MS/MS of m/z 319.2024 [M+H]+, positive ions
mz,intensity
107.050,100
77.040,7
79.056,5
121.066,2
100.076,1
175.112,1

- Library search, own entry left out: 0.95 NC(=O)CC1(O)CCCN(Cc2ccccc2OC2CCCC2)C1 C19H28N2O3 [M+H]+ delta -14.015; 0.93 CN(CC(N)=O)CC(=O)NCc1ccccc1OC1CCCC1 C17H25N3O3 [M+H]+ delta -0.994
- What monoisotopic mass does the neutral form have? 318.1943
- Candidate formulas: C18H26N2O3 (+2.5 ppm), C16H23FN6 (-5.3 ppm), C18H26F4 (-6.1 ppm), C11H23FN8O2 (+7.3 ppm), C15H30N2O3S (-8.1 ppm); 17 CHNOPSFCl formulas within 10 ppm
- What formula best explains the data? C18H26N2O3
- What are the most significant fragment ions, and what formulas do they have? 107.050 C7H7O+; 79.056 C6H7+; 77.040 C6H5+
- Proposed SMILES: COC1CC(C(N)=O)N(Cc2ccccc2OC2CCCC2)C1
- Identify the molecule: (2S,4S)-1-{[2-(cyclopentyloxy)phenyl]methyl}-4-methoxypyrrolidine-2-carboxamide
- MS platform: Bruker timsTOF Pro 2
- Which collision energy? 40 eV
- CCS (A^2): 172.9
